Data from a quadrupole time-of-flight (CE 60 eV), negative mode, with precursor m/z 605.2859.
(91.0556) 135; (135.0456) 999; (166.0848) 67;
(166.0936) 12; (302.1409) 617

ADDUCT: [2M-H]-
FORMULA: C17H21NO4
PRECURSOR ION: C34H41N2O8-
SMILES: O=C(Cc1ccc(C(=O)O)cc1)NC1CC2CCC(C1)C2O
